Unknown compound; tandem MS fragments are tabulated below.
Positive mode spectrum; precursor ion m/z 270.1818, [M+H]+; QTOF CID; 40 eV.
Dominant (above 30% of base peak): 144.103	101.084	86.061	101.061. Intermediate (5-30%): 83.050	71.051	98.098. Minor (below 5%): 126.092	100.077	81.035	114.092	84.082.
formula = C13H23N3O3
smiles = CN(Cc1noc(C(C)(C)C)n1)C1(CO)CCOC1
